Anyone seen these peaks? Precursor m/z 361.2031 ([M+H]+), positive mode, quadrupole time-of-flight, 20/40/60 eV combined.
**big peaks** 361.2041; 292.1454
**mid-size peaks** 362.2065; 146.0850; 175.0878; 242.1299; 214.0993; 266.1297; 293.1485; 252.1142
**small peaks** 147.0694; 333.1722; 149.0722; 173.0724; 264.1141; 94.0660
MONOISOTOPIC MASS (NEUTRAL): 360.1950
Annotated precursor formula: C22H25N4O+
From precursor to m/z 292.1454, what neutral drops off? C4H7N
Candidate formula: C22H24N4O
What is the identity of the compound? 1-{6-[3-(2,5-dihydro-1H-pyrrol-1-yl)pyrrolidin-1-yl]pyridine-3-carbonyl}-2,3-dihydro-1H-indole
Predicted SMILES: O=C(c1ccc(N2CCC(N3CC=CC3)C2)nc1)N1CCc2ccccc21
